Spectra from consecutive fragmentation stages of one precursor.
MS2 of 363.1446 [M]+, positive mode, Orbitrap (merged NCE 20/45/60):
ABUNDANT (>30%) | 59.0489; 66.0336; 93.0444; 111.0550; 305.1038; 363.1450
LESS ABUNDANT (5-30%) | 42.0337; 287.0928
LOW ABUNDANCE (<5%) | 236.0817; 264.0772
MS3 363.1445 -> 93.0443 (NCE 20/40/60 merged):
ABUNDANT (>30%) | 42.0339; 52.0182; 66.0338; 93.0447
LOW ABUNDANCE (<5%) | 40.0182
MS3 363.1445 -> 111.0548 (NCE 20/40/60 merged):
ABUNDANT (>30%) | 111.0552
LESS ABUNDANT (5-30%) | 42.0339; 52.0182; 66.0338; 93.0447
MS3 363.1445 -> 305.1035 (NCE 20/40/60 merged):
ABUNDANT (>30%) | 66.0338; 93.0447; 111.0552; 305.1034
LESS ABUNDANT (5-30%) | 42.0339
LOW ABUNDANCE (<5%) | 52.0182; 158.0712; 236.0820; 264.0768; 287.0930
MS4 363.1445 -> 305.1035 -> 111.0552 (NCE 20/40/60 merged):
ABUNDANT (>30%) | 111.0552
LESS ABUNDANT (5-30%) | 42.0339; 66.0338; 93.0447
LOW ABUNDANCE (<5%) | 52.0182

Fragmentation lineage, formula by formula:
C20H19N4O3+ -(C15H14N2O3)-> C5H5N2+
C20H19N4O3+ -(C3H6O)-> C17H13N4O2+
1. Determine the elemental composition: C20H19N4O3+
2. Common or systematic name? Sepantronium
3. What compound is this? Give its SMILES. COCCn1c2c([n+](Cc3cnccn3)c1C)C(=O)c1ccccc1C2=O
